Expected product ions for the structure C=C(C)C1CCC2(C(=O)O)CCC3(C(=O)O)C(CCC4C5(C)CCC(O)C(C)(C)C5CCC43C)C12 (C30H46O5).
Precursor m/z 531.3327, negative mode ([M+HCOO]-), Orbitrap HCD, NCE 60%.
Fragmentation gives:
strong (>30%): 441.3359
medium (5-30%): 439.3203 421.3097 485.3247 89.0242
